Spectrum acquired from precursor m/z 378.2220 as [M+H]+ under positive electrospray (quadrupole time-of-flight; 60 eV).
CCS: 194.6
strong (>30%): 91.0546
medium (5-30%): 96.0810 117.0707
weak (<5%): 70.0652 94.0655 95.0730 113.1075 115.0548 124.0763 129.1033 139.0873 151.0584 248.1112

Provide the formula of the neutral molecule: C20H31N3O2S. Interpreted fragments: 96.0810 C6H10N+; 91.0546 C7H7+; 70.0652 C4H8N+. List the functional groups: amide; tertiary amine; thioether; benzene ring; piperidine. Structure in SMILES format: CC(C)NC(=O)CN1CCC(NC(=O)C(C)SCc2ccccc2)CC1.
